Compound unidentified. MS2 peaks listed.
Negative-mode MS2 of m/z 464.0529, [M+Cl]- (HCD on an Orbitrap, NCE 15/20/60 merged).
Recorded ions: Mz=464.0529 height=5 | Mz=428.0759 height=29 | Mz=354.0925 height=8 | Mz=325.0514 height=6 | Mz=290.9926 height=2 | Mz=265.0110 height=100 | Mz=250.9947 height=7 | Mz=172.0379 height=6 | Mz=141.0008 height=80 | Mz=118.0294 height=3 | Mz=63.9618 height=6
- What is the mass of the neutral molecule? 429.0817
- Deduce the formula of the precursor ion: C20H19ClN3O4S2-
- Suggest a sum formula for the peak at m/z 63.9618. O2S-
- Which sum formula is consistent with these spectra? C20H19N3O4S2
- What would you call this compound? 2-{[6-(BENZENESULFONYL)PYRIDAZIN-3-YL]SULFANYL}-N-(4-ETHOXYPHENYL)ACETAMIDE
- Connectivity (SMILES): O(CC)c1ccc(NC(=O)CSc2ccc(S(=O)(=O)c3ccccc3)nn2)cc1
